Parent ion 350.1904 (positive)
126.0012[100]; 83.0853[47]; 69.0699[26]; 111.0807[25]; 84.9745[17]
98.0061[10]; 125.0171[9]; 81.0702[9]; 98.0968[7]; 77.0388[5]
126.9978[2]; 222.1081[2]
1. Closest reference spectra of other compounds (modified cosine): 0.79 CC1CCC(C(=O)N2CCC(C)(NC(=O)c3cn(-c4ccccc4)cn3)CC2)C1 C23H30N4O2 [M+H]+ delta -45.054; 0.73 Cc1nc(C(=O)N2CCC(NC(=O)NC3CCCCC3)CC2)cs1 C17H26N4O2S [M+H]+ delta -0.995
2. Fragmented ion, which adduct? [M+H]+
3. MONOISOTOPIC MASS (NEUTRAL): 349.1824
4. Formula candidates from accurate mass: C13H22F3N7O (-1.9 ppm), C18H27N3O2S (+2.1 ppm), C10H23N9O5 (+2.6 ppm); 39 CHNOPSFCl formulas within 10 ppm
5. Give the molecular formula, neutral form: C18H27N3O2S
6. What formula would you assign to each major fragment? 126.0012 C5H4NOS+, 125.0171 C5H5N2S+, 111.0807 C7H11O+, 98.0968 C6H12N+, 98.0061 C4H4NS+, 83.0853 C6H11+, 81.0702 C6H9+, 69.0699 C5H9+
7. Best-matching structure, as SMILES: Cc1nscc1C(=O)NC1CCCCN(C(=O)C2(C(C)C)CC2)C1
8. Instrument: Bruker timsTOF Pro 2
9. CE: 60 eV
10. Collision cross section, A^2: 186.3
